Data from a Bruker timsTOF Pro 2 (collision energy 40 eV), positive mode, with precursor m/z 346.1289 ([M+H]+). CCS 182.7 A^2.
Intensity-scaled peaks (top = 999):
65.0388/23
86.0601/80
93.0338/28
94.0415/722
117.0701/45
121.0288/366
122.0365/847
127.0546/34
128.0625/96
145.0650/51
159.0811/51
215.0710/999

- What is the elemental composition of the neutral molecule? C18H19NO6
- Inferred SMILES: Cc1oc(C(=O)N2CCOCC2C(=O)O)cc1COc1ccccc1
